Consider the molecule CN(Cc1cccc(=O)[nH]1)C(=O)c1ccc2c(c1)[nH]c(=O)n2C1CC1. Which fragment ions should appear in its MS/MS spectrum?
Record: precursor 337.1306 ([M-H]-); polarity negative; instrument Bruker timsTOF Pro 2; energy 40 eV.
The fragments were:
94.0307[31] | 108.0462[20] | 137.0717[27] | 144.0328[15] | 172.0639[100] | 173.0718[19] | 201.0662[11] | 228.0782[15] |
230.0940[14] | 322.1085[9] | 337.1320[18]
